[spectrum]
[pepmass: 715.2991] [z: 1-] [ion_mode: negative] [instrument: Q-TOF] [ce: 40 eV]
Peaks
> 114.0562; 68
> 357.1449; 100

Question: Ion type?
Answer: [2M-H]-
Question: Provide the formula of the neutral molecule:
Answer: C19H22N2O5
Question: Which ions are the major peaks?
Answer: 357.1449 C19H21N2O5-, 114.0562 C5H8NO2-
Question: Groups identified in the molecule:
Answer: carboxylic acid; amide; benzene ring; pyrrolidine
Question: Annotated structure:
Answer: Cc1noc(C)c1COc1ccc(CC(=O)N2CCCC2C(=O)O)cc1
